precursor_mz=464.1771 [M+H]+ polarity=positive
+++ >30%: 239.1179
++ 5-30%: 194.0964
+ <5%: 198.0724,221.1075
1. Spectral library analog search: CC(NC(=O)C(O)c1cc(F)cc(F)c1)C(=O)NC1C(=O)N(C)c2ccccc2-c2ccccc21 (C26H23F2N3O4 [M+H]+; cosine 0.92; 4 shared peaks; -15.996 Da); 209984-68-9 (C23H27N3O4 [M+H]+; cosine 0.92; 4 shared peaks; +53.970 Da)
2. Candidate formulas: C26H23F2N3O3 (-2.0 ppm), C10H26ClF4N9O5 (+3.6 ppm), C17H32ClF2N3O5S (-4.5 ppm); 116 CHNOPSFCl formulas within 5 ppm
3. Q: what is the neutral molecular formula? C26H23F2N3O3
4. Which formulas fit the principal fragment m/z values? 239.1179 C15H15N2O+; 194.0964 C14H12N+
5. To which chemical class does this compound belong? Carboxylic acids and derivatives / Amino acids, peptides, and analogues
6. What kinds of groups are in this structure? amide; lactam; benzene ring; aryl fluoride
7. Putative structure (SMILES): CC(NC(=O)Cc1cc(F)cc(F)c1)C(=O)NC1C(=O)N(C)c2ccccc2-c2ccccc21
8. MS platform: Orbitrap ID-X
9. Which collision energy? 20% (normalized)
